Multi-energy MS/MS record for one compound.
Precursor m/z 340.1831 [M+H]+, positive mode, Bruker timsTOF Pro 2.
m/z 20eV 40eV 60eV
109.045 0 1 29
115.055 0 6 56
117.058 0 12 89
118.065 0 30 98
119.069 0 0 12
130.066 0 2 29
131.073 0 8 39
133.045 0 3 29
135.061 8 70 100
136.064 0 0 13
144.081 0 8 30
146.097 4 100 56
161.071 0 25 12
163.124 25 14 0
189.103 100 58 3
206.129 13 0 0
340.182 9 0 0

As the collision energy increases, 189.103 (C11H13N2O+) gives way to 135.061 (C9H8F+) as the dominant ion.
1. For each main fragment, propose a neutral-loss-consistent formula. 206.129 C11H16N3O+; 189.103 C11H13N2O+; 161.071 C9H9N2O+; 146.097 C10H12N+; 144.081 C10H10N+; 135.061 C9H8F+; 133.045 C9H6F+; 131.073 C9H9N+
2. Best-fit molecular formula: C20H22FN3O
3. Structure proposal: O=C(NCC1(c2ccccn2)CCC1)NC1CCc2cc(F)ccc21
